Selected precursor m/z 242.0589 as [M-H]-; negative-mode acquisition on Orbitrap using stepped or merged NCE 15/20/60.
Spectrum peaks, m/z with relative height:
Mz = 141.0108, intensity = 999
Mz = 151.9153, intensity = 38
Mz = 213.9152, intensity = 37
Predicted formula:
C11H14ClNO3
Which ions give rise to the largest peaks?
141.0108 C7H6ClO-
What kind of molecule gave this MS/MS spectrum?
Benzenoids > Phenol ethers
Identify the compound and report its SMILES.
Cc1cc(Cl)ccc1OCCCC(=O)NO
Name:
Droxinostat
